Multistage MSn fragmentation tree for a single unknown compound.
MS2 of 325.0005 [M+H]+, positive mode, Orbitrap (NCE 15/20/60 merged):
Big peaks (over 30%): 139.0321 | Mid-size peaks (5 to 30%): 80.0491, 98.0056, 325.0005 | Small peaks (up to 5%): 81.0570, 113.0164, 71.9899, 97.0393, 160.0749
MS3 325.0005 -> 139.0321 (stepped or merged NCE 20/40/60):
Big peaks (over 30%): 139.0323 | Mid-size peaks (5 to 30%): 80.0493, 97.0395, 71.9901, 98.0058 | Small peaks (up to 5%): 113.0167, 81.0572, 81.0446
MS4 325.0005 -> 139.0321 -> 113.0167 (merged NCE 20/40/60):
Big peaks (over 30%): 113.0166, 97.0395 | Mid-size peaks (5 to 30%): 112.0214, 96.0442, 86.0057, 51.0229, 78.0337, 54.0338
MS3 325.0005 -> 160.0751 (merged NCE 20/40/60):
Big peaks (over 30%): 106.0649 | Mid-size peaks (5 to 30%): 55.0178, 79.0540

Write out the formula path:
C13H14BrN2OS+ -(C7H7BrO)-> C6H7N2S+ -(C2H2)-> C4H5N2S+
{"formula": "C13H13BrN2OS", "smiles": "Cc1ccc(OCCSc2ncccn2)c(Br)c1"}
